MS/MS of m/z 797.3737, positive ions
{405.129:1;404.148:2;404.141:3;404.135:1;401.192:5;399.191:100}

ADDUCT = [2M+H]+
FORMULA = C22H26N2O5
INSTRUMENT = Bruker timsTOF Pro 2
COLLISION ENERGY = 20 eV
